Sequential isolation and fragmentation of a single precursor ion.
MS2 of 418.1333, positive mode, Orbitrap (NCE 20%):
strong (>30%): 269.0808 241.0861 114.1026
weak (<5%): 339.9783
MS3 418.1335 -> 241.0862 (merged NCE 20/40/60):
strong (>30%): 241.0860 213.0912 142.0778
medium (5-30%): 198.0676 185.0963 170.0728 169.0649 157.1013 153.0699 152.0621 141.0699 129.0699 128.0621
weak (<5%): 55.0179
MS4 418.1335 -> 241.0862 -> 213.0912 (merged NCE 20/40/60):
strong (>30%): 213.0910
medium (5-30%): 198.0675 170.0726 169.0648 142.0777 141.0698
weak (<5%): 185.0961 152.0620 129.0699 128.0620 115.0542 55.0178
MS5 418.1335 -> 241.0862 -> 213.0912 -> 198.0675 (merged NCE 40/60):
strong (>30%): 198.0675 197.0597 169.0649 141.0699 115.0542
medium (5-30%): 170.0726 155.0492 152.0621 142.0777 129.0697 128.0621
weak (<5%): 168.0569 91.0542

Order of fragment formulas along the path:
C21H24NO6S+ -(C6H11NO3S)-> C15H13O3+ -(CO)-> C14H13O2+ -(CH3)-> C13H10O2+
1. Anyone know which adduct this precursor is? [M+H]+
2. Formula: C21H23NO6S
3. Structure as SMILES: Cc1coc2c1c(C)cc1oc(=O)c(CC(=O)NC3(C)CCS(=O)(=O)C3)c(C)c12
